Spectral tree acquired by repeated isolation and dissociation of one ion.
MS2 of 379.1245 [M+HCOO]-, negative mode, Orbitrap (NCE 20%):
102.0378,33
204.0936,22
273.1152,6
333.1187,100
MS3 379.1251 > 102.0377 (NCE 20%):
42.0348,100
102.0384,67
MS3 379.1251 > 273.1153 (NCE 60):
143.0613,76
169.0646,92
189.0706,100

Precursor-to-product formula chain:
C17H20FN4O3S- -(C13H12FN3O3)-> C4H8NS-
C17H20FN4O3S- -(C3H6O2S)-> C14H14FN4O-
Formula: C16H19FN4OS
Smiles: Cc1cc(C)n(-c2ccc(NC(=O)N3CCSCC3)cc2F)n1
